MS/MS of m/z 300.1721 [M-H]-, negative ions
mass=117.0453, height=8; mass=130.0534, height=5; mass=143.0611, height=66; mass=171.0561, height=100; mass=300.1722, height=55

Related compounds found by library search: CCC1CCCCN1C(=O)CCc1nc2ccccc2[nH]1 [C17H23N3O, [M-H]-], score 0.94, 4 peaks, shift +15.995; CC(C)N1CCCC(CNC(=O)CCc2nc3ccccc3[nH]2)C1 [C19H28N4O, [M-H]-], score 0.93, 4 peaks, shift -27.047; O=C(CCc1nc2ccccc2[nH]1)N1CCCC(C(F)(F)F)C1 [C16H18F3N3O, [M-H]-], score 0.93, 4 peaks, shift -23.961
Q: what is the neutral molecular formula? C17H23N3O2
Give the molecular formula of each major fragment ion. 171.0561 C10H7N2O-; 143.0611 C9H7N2-; 117.0453 C7H5N2-
Tentative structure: O=C(CCc1nc2ccccc2[nH]1)N1CCCCCC1CO
Identify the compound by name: 3-(1H-1,3-benzodiazol-2-yl)-1-[2-(hydroxymethyl)azepan-1-yl]propan-1-one
Instrument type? Bruker timsTOF Pro 2
Collision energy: 20/40/60 eV combined
